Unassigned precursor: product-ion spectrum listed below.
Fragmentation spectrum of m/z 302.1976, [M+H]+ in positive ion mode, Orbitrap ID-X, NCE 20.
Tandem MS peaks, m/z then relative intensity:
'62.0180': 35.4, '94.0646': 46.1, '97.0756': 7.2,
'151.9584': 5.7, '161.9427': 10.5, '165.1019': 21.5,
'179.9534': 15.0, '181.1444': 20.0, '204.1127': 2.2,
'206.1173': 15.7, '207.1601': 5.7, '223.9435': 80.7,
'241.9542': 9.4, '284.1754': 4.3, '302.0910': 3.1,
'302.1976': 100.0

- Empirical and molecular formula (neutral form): C16H23N5O
- Deduced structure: CC(C(=O)Nc1n[nH]c(CCC2CCCC2)n1)n1cccc1
